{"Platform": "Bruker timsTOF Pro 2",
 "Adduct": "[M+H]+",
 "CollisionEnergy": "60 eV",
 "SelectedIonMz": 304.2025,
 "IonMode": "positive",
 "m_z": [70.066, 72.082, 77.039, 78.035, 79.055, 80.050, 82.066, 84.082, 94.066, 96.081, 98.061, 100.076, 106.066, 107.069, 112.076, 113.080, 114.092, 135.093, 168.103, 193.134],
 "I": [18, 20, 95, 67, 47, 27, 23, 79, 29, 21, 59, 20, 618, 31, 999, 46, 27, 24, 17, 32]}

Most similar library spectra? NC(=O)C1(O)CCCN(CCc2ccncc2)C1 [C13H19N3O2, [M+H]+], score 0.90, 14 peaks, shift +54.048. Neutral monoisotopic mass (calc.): 303.1947. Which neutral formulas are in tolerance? C10H25N9S (-0.5 ppm), C17H25N3O2 (+1.8 ppm), C16H30ClNO2 (-4.2 ppm), C14H29N3O2S (-9.3 ppm); 10 CHNOPSFCl formulas within 10 ppm. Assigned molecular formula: C17H25N3O2. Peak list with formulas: 112.076 C6H10NO+; 106.066 C7H8N+; 77.039 C6H5+. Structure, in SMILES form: O=C(N1CCCC1)C1(O)CCCN(CCc2ccncc2)C1.
